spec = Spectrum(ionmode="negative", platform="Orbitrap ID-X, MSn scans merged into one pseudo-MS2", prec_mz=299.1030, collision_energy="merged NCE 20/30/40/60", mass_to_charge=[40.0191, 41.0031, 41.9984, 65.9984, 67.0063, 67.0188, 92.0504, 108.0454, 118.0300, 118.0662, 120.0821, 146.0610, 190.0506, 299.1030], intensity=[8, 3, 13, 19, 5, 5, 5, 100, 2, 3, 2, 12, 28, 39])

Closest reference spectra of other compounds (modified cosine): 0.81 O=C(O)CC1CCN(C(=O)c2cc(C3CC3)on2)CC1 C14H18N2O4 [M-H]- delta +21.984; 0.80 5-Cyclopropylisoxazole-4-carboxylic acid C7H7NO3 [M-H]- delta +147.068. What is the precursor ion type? [M-H]-. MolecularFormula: C16H16N2O4. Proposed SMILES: C(Cc1ccc(NC(=O)c2cc(C3CC3)on2)cc1)C(=O)O.
